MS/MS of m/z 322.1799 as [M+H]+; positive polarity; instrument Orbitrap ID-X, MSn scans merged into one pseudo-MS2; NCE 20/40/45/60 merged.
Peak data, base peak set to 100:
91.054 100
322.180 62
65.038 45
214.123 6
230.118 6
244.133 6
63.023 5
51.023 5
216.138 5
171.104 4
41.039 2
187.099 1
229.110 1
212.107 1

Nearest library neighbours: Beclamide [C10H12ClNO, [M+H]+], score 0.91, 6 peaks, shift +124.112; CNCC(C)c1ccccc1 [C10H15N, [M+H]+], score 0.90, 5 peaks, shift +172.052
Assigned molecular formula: C21H23NO2
Identify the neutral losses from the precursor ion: C6H6 (benzene) to 244.133; C7H8 (toluene) to 230.118
Q: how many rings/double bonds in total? 11
In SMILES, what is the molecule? COc1ccc2c(c1)C(=O)N(Cc1ccccc1)C1CCCCC21
